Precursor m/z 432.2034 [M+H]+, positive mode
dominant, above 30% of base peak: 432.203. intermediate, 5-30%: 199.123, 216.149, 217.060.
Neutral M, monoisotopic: 431.1957. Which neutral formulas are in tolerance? C24H25N5O3 (+0.9 ppm), C17H31F2NO9 (-1.3 ppm), C15H32Cl2FN7O2 (-4.0 ppm); 61 CHNOPSFCl formulas within 5 ppm. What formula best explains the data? C24H25N5O3. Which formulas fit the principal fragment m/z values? 217.060 C11H9N2O3+, 216.149 C13H18N3+, 199.123 C13H15N2+. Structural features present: amide; lactam; tertiary amine; nitrile; benzene ring; piperidine. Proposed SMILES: N#Cc1ccc(CN2CCC(NC(=O)CC3NC(=O)c4ccccc4NC3=O)CC2)cc1. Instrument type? Orbitrap ID-X. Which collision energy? 20% (normalized).
